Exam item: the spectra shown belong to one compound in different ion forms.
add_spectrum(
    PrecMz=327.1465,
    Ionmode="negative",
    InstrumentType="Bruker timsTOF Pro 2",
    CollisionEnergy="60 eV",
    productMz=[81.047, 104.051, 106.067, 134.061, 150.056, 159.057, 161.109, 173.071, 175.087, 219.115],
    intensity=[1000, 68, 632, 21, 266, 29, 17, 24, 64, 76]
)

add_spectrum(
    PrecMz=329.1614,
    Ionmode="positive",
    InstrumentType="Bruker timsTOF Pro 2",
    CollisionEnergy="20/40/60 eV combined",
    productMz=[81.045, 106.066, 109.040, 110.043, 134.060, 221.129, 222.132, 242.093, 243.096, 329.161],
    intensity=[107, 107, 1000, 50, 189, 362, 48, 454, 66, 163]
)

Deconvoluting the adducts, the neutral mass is 328.1538 from 327.1465 as [M-H]-; 328.1541 from 329.1614 as [M+H]+.
Question: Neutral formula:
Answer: C17H20N4O3
Question: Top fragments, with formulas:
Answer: from the [M+H]+ precursor, 242.093 C13H12N3O2+, 221.129 C12H17N2O2+, 134.060 C8H8NO+, 109.040 C5H5N2O+, 106.066 C7H8N+
Question: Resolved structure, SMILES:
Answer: Cc1nc(C(=O)Nc2ccc(C)c(C(=O)N3CCOCC3)c2)c[nH]1
